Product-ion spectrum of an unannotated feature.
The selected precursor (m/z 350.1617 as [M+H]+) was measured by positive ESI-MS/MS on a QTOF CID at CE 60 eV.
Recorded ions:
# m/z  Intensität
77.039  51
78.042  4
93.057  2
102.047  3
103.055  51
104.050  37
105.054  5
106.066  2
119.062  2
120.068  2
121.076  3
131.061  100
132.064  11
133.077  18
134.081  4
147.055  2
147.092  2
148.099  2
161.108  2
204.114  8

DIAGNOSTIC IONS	77.039 = phenyl
FORMULA	C19H19N5O2
SMILES	O=C(Cn1ncc2ccccc21)Nc1cccc(N2CCCNC2=O)c1
